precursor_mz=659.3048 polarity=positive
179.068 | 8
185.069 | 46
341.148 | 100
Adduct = [2M+Na]+
Neutral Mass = 318.1580
Formula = C17H22N2O4
Fragments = 341.148 C17H22N2NaO4+; 185.069 C9H10N2NaO+; 179.068 C8H12NaO3+
Groups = carboxylic acid, amide, nitrile, benzene ring
Smiles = CCOc1ccc(C#N)cc1NC(=O)CC(CC)(CC)C(=O)O
Name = 3-[(5-cyano-2-ethoxyphenyl)carbamoyl]-2,2-diethylpropanoic acid
Instrument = Bruker timsTOF Pro 2
Collision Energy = 40 eV
Ccs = 251.7
